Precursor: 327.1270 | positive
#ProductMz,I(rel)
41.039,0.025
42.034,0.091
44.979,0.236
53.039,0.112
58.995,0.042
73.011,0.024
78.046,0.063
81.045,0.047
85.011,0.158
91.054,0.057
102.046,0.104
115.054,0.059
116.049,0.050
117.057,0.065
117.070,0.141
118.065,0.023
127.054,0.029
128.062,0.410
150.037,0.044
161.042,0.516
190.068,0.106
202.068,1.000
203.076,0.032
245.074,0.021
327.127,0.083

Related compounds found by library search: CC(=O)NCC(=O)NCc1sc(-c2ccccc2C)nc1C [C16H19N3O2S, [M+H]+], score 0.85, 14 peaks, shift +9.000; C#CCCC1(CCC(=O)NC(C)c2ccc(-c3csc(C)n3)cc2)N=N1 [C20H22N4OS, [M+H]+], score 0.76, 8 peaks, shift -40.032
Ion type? [M+H]+
What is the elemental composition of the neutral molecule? C17H18N4OS
Write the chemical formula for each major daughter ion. 202.068 C12H12NS+, 190.068 C11H12NS+, 91.054 C7H7+, 78.046 C6H6+, 42.034 C2H4N+
Top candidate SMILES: Cc1ccccc1-c1nc(C)c(CNC(=O)Cn2cccn2)s1
Instrument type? Orbitrap ID-X, MSn scans merged into one pseudo-MS2
CE: NCE 20/30/40/60 merged
